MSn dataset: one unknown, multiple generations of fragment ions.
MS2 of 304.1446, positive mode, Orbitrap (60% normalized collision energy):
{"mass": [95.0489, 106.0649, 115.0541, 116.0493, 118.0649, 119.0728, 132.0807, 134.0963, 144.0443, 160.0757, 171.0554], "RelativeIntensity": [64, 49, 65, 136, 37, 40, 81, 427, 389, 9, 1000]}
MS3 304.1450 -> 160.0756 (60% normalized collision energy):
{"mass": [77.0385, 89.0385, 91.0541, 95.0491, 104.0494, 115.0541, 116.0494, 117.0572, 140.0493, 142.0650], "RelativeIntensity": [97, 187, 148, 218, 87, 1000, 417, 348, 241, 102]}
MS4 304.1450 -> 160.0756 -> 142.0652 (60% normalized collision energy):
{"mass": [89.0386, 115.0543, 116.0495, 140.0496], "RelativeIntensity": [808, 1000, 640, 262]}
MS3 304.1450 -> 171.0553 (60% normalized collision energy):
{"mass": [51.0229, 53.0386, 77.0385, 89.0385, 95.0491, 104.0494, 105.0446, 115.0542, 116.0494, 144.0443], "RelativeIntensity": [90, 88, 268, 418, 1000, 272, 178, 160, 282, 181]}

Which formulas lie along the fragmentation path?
C19H18N3O+ -(C9H8N2)-> C10H10NO+ -(H2O)-> C10H8N+
C19H18N3O+ -(C9H11N)-> C10H7N2O+
How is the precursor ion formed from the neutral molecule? [M+H]+
Q: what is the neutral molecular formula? C19H17N3O
Tentative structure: CC1CN(C(=O)c2cn[nH]c2-c2ccccc2)c2ccccc21
Identity: 3-methyl-1-(3-phenyl-1H-pyrazole-4-carbonyl)-2,3-dihydro-1H-indole
